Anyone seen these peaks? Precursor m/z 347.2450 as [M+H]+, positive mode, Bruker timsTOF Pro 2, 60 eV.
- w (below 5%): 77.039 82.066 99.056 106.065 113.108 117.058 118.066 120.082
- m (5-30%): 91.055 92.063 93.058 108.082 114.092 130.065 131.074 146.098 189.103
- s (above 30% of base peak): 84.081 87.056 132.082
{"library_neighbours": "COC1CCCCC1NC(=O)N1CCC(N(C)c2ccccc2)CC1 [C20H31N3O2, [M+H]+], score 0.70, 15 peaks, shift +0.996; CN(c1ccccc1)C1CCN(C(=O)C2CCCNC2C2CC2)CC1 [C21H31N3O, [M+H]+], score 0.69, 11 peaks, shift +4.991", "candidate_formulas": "C19H30N4O2 (+2.4 ppm), C9H28F2N10O2 (+3.6 ppm), C19H38OS2 (+3.8 ppm), C14H31ClN8 (+4.9 ppm); 16 CHNOPSFCl formulas within 10 ppm", "formula": "C19H30N4O2", "fragments": "132.082 C9H10N+; 87.056 C3H7N2O+; 84.081 C5H10N+", "groups": "amide; aniline nitrogen; urea; benzene ring; piperidine", "smiles": "CC(C)C(=O)NCCNC(=O)N1CCC(N(C)c2ccccc2)CC1"}
